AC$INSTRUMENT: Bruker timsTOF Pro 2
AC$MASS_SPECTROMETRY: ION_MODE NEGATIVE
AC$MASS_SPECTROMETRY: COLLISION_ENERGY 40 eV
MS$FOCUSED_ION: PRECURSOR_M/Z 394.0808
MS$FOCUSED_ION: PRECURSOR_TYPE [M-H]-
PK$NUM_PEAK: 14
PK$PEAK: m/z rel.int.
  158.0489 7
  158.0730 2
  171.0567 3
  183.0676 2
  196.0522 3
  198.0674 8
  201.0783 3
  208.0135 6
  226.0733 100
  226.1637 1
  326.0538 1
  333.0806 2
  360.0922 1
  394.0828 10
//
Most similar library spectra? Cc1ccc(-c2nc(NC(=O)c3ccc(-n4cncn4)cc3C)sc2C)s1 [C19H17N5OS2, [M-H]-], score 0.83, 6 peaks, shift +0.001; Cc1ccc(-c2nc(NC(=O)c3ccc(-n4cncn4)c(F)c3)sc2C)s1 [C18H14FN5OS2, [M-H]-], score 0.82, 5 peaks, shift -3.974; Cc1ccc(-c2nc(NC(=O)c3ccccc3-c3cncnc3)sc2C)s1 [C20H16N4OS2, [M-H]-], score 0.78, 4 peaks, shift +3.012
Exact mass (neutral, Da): 395.0875
Formula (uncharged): C19H17N5OS2
Determine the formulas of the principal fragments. 208.0135 C9H8N2S2-; 171.0567 C10H7N2O-
Give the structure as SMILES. Cc1ccc(-c2nc(NC(=O)c3ccc(Cc4nnc[nH]4)cc3)sc2C)s1
